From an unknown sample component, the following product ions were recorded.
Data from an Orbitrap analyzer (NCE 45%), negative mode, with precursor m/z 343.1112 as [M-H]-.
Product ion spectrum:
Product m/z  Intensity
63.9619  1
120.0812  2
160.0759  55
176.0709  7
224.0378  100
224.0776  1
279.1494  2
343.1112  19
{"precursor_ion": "C18H19N2O3S-", "formula": "C18H20N2O3S", "groups": "lactam; aniline nitrogen; sulfonamide; benzene ring", "smiles": "Cc1cccc(C)c1NS(=O)(=O)c1ccc(C2CNC(=O)C2)cc1"}
